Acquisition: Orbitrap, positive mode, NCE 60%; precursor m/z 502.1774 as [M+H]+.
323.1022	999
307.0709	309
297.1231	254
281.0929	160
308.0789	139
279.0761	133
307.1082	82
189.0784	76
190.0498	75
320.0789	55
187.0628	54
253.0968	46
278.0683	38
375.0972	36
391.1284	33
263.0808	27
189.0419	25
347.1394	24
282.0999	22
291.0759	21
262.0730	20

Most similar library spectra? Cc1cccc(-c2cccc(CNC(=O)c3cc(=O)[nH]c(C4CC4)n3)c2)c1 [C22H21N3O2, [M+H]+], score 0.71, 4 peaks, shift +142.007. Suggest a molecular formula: C28H24FN3O5. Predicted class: Organic oxygen compounds > Organooxygen compounds > Ethers. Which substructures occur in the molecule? amide; methoxy; benzene ring; pyridine; aryl fluoride. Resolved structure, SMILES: COc1cc2nccc(Oc3ccc(NC(=O)C4(C(=O)Nc5ccc(F)cc5)CC4)cc3)c2cc1OC. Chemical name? Cabozantinib.
